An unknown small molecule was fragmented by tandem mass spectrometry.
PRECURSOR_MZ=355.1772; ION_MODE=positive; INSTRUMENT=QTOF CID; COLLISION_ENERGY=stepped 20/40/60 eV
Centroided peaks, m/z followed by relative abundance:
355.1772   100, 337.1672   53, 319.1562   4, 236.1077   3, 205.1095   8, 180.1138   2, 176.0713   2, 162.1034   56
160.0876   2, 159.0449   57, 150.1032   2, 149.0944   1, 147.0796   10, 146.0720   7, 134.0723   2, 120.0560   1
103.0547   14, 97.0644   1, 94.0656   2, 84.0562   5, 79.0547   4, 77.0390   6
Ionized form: [M+H]+. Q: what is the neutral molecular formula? C19H22N4O3. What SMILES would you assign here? Cc1ccc2oc(C(=O)NCC3CC(c4nncn4C)CC3O)cc2c1.
